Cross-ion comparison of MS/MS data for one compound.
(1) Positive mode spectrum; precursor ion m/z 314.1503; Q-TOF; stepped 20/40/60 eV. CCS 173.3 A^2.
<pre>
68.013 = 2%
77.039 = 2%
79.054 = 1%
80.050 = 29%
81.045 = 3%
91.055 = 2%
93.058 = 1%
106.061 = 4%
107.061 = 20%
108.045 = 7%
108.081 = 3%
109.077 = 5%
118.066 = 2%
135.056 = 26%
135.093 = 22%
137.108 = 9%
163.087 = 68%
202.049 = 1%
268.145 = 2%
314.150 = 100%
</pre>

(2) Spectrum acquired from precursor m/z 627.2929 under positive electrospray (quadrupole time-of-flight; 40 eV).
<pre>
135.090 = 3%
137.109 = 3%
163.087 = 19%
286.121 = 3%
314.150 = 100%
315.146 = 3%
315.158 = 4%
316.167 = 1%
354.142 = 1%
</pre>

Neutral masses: 313.1430 from 314.1503 as [M+H]+, 313.1428 from 627.2929 as [2M+H]+.
Top-ranked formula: C17H19N3O3
What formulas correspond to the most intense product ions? from the [2M+H]+ precursor, 314.150 C17H20N3O3+, 163.087 C9H11N2O+, 135.090 C8H11N2+
Molecular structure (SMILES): CCn1cc(C(=O)Nc2ccc(CC(=O)O)cc2)c(C2CC2)n1
